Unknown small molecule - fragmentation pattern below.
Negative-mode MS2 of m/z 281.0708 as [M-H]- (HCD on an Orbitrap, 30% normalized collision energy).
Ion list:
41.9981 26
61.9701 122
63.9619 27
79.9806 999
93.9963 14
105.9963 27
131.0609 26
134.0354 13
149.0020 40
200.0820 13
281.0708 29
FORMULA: C11H14N4O3S
SMILES: Cc1c(C(=O)NCCS(N)(=O)=O)ccc2cncn12
